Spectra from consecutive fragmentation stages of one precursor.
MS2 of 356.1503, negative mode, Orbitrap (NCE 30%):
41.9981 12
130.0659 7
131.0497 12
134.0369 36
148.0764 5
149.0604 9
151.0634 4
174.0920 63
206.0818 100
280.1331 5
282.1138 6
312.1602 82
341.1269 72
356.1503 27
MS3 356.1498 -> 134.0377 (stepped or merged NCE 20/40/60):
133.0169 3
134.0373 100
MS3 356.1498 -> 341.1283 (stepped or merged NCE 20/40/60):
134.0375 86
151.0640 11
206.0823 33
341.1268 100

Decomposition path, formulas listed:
C20H22NO5- -(C12H16NO3)-> C8H6O2-
C20H22NO5- -(CH3)-> C19H19NO5-
Question: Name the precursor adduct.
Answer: [M-H]-
Question: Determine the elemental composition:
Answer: C20H23NO5
Question: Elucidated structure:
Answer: COc1ccc(OC)c(C(C)NC(=O)CCc2ccc(C(=O)O)cc2)c1
